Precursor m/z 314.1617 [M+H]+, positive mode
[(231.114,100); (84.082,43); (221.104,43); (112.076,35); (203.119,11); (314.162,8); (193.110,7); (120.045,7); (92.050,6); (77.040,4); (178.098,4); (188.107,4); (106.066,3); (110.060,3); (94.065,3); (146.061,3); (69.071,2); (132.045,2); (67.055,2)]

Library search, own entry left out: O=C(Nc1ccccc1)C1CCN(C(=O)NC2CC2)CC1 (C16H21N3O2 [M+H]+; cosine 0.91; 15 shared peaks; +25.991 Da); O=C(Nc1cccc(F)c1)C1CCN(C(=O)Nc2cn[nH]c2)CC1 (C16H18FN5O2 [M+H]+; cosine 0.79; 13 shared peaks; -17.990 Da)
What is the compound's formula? C16H19N5O2
Identify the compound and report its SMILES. C(=O)(Nc1ccccc1)C1CCCN(C(=O)Nc2cn[nH]c2)C1
MS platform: Bruker timsTOF Pro 2
CE: 20/40/60 eV combined
CCS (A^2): 178.1
